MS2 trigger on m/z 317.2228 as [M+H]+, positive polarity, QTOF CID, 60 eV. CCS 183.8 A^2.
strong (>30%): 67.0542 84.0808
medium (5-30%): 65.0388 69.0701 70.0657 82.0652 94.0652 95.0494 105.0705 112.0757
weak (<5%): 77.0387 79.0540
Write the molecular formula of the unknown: C19H28N2O2
Annotated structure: Cc1cccc(C)c1OC1CCN(C(=O)C2CCCC2N)CC1
